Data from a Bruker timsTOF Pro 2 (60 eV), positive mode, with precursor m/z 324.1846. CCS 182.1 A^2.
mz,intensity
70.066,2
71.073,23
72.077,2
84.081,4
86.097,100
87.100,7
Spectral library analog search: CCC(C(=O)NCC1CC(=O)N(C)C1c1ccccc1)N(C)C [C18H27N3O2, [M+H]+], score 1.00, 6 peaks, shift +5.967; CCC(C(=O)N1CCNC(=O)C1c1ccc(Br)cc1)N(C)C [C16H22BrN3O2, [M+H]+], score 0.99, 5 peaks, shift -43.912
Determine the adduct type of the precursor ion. [M+H]+
Provide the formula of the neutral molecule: C17H26ClN3O
Formula, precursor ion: C17H27ClN3O+
Which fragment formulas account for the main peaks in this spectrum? 86.097 C5H12N+; 84.081 C5H10N+; 71.073 C4H9N+
Diagnostic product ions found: 70.066 = pyrrolinium (proline/pyrrolidine immonium)
Inferred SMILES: CCC(C(=O)NC1CCN(C)C1c1ccc(Cl)cc1)N(C)C
Substance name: N-[2-(4-chlorophenyl)-1-methylpyrrolidin-3-yl]-2-(dimethylamino)butanamide
